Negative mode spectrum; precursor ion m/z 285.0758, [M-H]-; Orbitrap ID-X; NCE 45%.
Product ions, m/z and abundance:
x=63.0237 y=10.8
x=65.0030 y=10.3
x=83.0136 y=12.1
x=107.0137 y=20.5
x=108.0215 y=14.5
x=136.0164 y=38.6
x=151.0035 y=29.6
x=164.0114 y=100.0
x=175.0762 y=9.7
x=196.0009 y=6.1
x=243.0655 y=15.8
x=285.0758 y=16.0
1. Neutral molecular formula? C16H14O5
2. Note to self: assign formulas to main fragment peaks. 243.0655 C14H11O4-; 164.0114 C8H4O4-; 151.0035 C7H3O4-; 136.0164 C7H4O3-; 107.0137 C6H3O2-
3. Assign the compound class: Phenylpropanoids and polyketides > Flavonoids > O-methylated flavonoids
4. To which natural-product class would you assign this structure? Shikimates and Phenylpropanoids > Flavonoids
5. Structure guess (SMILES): COc1ccc(C2CC(=O)c3c(O)cc(O)cc3O2)cc1
6. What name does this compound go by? Isosakuranetin
